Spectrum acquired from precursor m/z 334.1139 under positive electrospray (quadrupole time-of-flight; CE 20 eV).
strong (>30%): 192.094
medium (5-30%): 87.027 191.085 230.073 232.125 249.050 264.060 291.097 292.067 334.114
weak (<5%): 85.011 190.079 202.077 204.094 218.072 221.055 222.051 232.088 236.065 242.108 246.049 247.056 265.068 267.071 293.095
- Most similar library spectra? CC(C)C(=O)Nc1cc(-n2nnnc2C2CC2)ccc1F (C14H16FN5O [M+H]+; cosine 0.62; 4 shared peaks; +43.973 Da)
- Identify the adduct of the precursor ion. [M+H]+
- What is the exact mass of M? 333.1060
- what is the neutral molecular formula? C15H16FN5OS
- Fragmentation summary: 292.067 C12H11FN5OS+; 87.027 C4H7S+; 85.011 C4H5S+
- Precursor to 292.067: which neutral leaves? C3H6
- Top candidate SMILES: C=CCSCC(=O)Nc1cc(-n2nnnc2C2CC2)ccc1F
